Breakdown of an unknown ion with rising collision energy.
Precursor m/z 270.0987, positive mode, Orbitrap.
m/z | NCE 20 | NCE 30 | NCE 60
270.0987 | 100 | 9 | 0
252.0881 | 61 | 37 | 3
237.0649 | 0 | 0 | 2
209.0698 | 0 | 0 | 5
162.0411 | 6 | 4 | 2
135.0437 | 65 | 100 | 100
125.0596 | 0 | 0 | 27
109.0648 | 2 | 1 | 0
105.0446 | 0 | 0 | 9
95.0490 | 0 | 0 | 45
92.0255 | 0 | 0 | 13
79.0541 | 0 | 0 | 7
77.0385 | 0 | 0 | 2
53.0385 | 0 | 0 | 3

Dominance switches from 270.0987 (C13H12N5O2+) to 135.0437 (C8H7O2+) across the collision energy range.
adduct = [M+H]+
fragments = 252.0881 C13H10N5O+; 135.0437 C8H7O2+; 95.0490 C6H7O+; 92.0255 C6H4O+
formula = C13H11N5O2
smiles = COc1ccc(C(=O)Nc2nc3ncccn3n2)cc1
